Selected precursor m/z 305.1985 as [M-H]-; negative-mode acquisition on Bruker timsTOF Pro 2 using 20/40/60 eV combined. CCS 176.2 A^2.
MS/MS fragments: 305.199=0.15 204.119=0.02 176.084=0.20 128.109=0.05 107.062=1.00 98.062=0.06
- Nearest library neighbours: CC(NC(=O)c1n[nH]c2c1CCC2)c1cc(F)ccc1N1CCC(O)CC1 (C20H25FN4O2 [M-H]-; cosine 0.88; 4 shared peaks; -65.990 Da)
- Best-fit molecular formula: C16H26N4O2
- What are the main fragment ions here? 176.084 C9H10N3O-, 107.062 C6H7N2-, 98.062 C5H8NO-
- Determine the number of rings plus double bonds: 6
- Resolved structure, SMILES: Cc1cccc(NC(=O)CN(C)C(C)C(=O)NC(C)(C)C)n1
